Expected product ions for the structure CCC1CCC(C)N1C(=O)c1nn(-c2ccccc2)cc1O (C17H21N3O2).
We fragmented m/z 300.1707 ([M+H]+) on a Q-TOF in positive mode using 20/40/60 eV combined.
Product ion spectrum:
- over 30%: 114.128 [C7H16N+],187.051 [C10H7N2O2+],300.171 [C17H22N3O2+]
- 5 to 30%: 77.039 [C6H5+],104.050 [C7H6N+],132.045,204.077 [C10H10N3O2+]
- up to 5%: 97.101 [C7H13+],230.093 [C12H12N3O2+],244.109 [C13H14N3O2+]
Ion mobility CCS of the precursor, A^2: 171.0
